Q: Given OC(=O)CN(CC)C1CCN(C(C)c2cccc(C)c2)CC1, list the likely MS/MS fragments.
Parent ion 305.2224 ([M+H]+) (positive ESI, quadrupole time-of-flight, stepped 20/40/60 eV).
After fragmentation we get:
Major: m/z 84.0814 [C5H10N+], 119.0861 [C9H11+], 202.1603 [C14H20N+], 305.2228 [C18H29N2O2+]
Moderate: m/z 91.0545 [C7H7+], 103.0540 [C8H7+], 104.0632 [C8H8+], 117.0705 [C9H9+], 187.1436 [C9H19N2O2+]
Minor: m/z 77.0397 [C6H5+], 79.0548 [C6H7+], 104.0730 [C4H10NO2+], 122.0728 [C8H10O+]
